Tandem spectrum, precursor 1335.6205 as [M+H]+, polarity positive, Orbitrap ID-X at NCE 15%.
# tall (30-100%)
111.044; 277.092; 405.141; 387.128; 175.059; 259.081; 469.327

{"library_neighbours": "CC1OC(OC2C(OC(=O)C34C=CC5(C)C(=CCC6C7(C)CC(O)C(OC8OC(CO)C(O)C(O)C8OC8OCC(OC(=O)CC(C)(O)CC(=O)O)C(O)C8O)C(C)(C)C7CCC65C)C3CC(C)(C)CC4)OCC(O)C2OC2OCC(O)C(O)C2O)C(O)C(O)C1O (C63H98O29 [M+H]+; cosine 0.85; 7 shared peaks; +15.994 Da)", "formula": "C63H98O30", "fragments": "175.059 C7H11O5+", "np_class": "Terpenoids / Triterpenoids / Oleanane triterpenoids", "smiles": "CC1OC2OC3C(OCC(O)C3O)OC(=O)C34CCC(C)(C)CC3C3=CCC5C6(C)CC(O)C(OC7OC(CO)C(O)C(O)C7OC7OCC(OC(=O)CC(C)(O)CC(=O)OC1C(OC1OCC(O)C(O)C1O)C2O)C(O)C7O)C(C)(CO)C6CCC5(C)C3(C)CC4O", "name": "Tubeimoside II"}
